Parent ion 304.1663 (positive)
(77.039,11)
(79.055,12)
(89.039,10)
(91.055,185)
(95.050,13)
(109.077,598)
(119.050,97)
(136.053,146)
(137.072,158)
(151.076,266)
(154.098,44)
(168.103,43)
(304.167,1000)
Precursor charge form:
[M+H]+
Deduce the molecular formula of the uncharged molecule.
C16H21N3O3
Which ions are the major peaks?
151.076 C9H11O2+; 137.072 C7H9N2O+; 136.053 C6H6N3O+; 109.077 C6H9N2+; 91.055 C7H7+
Functional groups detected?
amide, phenol, methoxy, benzene ring, pyrazole
Give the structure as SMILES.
COc1cc(CCNC(=O)Cc2c(C)n[nH]c2C)ccc1O
MS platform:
Bruker timsTOF Pro 2
Energy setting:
stepped 20/40/60 eV
CCS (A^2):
162.3
